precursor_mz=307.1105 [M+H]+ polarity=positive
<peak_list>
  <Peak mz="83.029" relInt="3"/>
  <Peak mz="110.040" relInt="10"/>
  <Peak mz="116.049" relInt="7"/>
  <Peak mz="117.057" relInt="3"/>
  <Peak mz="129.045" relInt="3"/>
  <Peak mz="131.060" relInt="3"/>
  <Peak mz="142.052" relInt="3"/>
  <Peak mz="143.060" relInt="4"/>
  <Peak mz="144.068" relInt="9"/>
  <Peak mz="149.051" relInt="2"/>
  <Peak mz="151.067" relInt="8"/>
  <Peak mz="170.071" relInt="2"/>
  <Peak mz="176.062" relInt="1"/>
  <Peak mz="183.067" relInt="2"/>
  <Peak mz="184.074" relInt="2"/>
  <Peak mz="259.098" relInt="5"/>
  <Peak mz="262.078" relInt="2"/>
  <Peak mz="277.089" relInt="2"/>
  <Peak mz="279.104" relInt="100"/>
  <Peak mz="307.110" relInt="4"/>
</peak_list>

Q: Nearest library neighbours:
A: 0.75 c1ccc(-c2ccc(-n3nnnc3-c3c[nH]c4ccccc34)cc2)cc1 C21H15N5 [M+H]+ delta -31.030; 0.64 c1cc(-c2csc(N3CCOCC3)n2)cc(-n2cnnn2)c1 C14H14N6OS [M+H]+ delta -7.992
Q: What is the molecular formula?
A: C16H11FN6
Q: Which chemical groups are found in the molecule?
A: benzene ring, pyridine, aryl fluoride
Q: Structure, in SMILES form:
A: Fc1ccc(-n2nnnc2-c2cnc3ccccc3c2N)cc1
Q: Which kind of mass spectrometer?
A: Orbitrap ID-X, MSn scans merged into one pseudo-MS2
Q: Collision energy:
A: stepped or merged NCE 20/30/40/60
